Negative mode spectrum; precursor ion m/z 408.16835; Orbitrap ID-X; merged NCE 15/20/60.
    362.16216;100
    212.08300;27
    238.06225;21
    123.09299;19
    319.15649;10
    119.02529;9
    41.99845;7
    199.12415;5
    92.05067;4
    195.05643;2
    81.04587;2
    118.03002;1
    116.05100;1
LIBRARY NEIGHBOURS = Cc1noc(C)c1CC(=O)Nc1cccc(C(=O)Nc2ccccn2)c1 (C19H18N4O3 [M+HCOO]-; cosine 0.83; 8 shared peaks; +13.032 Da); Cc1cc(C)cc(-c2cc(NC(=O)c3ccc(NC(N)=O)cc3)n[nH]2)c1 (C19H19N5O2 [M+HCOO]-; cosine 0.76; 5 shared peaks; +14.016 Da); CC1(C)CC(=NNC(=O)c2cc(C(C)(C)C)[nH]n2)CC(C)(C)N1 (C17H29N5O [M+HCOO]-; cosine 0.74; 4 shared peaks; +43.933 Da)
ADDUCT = [M+HCOO]-
NEUTRAL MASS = 363.1695
FORMULA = C20H21N5O2
SMILES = c1ccc(NC(=O)c2cc(C(C)(C)C)[nH]n2)cc1C(=O)Nc1ccncc1
